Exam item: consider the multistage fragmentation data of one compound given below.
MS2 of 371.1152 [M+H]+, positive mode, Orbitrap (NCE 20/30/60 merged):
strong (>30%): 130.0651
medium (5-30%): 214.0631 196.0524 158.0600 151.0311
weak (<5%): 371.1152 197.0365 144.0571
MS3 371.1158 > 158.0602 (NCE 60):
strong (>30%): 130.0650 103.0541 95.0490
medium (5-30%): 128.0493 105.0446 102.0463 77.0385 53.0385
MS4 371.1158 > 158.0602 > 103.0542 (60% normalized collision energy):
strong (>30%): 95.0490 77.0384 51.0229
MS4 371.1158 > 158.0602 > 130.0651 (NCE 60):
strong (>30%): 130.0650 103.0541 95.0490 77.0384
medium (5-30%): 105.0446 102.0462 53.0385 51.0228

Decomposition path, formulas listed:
C20H20ClN2O3+ -(C10H12ClNO2)-> C10H8NO+ -(C2HNO)-> C8H7+
C20H20ClN2O3+ -(C10H12ClNO2)-> C10H8NO+ -(CO)-> C9H8N+
Neutral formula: C20H19ClN2O3
Structure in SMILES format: O=C(O)CC(CNC(=O)Cc1c[nH]c2ccccc12)c1ccc(Cl)cc1
